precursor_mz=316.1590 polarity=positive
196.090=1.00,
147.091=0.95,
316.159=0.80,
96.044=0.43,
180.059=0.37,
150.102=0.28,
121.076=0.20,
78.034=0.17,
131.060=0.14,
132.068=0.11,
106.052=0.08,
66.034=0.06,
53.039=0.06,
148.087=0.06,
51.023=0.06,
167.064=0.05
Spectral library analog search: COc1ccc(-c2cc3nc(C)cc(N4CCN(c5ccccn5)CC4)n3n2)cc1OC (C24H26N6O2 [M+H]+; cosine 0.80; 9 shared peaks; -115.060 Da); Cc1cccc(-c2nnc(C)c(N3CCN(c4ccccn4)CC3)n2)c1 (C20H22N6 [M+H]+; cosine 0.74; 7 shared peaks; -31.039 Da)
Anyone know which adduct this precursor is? [M+H]+
What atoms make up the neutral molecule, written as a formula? C16H21N5S
Write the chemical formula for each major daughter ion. 196.090 C9H14N3S+; 180.059 C8H10N3S+; 150.102 C8H12N3+; 147.091 C9H11N2+; 132.068 C8H8N2+; 131.060 C8H7N2+; 121.076 C7H9N2+; 78.034 C5H4N+
Name: 4,5-dimethyl-2-(methylsulfanyl)-6-[4-(pyridin-2-yl)piperazin-1-yl]pyrimidine
Elucidated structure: CSc1nc(C)c(C)c(N2CCN(c3ccccn3)CC2)n1
Which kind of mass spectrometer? Orbitrap ID-X, MSn scans merged into one pseudo-MS2
CE: stepped or merged NCE 20/40/45/60
